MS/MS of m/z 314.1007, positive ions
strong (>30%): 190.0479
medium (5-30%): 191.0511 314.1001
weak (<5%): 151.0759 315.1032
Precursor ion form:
[M+H]+
Molecular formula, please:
C15H14F3NO3
To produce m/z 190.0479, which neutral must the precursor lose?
C7H8O2
Note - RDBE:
8
What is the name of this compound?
1-[2-(4-methoxyphenoxy)ethyl]-5-(trifluoromethyl)-1,2-dihydropyridin-2-one
Tentative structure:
COc1ccc(OCCn2cc(C(F)(F)F)ccc2=O)cc1
MS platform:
Bruker timsTOF Pro 2
Which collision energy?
20 eV
CCS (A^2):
168.7
